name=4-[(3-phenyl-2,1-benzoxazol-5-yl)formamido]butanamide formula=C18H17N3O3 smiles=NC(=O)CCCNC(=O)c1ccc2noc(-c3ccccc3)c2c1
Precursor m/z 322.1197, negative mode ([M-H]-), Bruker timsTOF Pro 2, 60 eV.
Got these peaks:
89.027:343
153.035:597
165.059:544
193.053:1000
194.061:983
194.070:124
219.054:151
249.067:289
